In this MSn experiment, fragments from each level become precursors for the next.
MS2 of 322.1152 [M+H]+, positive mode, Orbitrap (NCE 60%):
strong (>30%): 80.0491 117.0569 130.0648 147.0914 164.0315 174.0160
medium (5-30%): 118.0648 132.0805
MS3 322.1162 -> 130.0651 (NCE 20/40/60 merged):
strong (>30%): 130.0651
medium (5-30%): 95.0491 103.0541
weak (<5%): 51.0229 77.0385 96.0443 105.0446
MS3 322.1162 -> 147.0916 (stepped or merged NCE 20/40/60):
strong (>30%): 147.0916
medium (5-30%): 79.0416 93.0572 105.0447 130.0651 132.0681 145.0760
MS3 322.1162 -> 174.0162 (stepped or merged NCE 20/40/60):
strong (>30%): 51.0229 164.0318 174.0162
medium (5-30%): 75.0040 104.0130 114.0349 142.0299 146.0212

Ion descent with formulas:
C16H15F3N3O+ -(C7H7F3N2O)-> C9H8N+
C16H15F3N3O+ -(C7H4F3NO)-> C9H11N2+
C16H15F3N3O+ -(C9H12N2)-> C7H3F3NO+
Formula: C16H14F3N3O
Smiles: O=C(c1ccc(C(F)(F)F)nc1)N1CCCC1c1cccnc1
